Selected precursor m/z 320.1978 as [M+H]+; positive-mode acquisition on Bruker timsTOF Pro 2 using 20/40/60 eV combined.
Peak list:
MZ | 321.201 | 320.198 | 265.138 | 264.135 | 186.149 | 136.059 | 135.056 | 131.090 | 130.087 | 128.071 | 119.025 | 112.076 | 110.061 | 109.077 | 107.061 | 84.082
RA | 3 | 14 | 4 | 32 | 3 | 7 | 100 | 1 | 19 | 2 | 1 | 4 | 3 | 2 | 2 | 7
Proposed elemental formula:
C17H25N3O3
What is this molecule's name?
tert-butyl 1-[(3-methylpyridin-4-yl)carbamoyl]piperidine-3-carboxylate
Please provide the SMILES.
Cc1cnccc1NC(=O)N1CCCC(C(=O)OC(C)(C)C)C1
